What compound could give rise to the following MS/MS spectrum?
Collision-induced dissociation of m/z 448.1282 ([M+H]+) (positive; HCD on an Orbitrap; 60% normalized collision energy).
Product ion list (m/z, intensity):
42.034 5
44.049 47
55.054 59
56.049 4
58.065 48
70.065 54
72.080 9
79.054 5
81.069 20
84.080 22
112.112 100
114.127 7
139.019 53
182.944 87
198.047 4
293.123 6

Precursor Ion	C23H28BrFNO2+
Fragments	182.944 C7H4BrO+, 139.019 C7H4FO2+, 112.112 C7H14N+, 84.080 C5H10N+, 70.065 C4H8N+, 58.065 C3H8N+, 55.054 C4H7+, 44.049 C2H6N+
Formula	C23H27BrFNO2
Smiles	C=CCN(C)CCCCCCOc1ccc(C(=O)c2ccc(Br)cc2)c(F)c1
Name	Ro 48-8071
